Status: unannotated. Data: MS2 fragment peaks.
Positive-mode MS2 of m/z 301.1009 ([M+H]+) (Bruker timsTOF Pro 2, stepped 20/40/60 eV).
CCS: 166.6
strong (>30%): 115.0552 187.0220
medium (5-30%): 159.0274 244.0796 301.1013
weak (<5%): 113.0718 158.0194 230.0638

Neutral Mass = 300.0932
Precursor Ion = C16H17N2O2S+
Fragments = 244.0796 C14H14NOS+, 187.0220 C11H7OS+, 159.0274 C10H7S+
Formula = C16H16N2O2S
Rdbe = 10
Groups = amide, lactam, benzene ring, piperazine, thiophene
Smiles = c1(C(=O)N2CCN(C)C(=O)C2)cscc1-c1ccccc1
Name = 1-methyl-4-(4-phenylthiophene-3-carbonyl)piperazin-2-one
